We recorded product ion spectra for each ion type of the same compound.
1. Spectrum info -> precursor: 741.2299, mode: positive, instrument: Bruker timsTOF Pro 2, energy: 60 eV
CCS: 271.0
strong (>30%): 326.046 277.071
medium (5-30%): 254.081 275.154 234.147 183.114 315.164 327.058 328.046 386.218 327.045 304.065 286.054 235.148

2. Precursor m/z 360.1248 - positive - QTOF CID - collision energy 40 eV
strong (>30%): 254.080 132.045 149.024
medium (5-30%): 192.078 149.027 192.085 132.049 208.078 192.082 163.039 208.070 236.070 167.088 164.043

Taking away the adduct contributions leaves 359.1203 from 741.2299 as [2M+Na]+; 359.1175 from 360.1248 as [M+H]+.
{"formula": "C19H21NO4S", "fragments": "from the [M+H]+ precursor, 254.080 C15H12NO3+; 208.078 C11H14NOS+; 192.085 C11H14NS+; 149.024 C8H5O3+; 132.045 C8H6NO+", "smiles": "O=S(Cc1cccc(NC(=O)c2ccc(C(=O)O)cc2)c1)C(C)(C)C"}
